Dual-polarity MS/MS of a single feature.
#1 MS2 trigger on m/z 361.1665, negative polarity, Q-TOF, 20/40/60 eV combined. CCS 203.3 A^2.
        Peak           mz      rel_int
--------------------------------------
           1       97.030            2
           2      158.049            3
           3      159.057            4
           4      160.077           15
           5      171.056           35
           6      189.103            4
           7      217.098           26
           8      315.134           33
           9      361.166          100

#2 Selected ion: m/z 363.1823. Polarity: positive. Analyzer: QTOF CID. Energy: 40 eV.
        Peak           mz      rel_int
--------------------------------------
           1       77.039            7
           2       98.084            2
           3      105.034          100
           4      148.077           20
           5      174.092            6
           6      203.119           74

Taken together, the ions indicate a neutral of 362.1738 from 361.1665 as [M-H]-, 362.1750 from 363.1823 as [M+H]+.
formula	C21H22N4O2
fragments	from the [M+H]+ precursor, 203.119 C12H15N2O+, 174.092 C11H12NO+, 148.077 C9H10NO+, 105.034 C7H5O+, 77.039 C6H5+
smiles	c1cccc2c(=O)[nH]c(CCN3CCN(C(=O)c4ccccc4)CC3)nc12
